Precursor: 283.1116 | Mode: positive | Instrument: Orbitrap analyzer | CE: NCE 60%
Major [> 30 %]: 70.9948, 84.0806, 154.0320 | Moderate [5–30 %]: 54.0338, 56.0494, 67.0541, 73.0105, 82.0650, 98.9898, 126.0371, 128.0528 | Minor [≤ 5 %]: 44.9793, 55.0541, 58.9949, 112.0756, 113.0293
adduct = [M+H]+
formula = C13H18N2O3S
groups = carboxylic acid, amide, pyrrolidine, thiazole
smiles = CCc1nc(C)c(C(=O)N2CCC(C)(C(=O)O)C2)s1
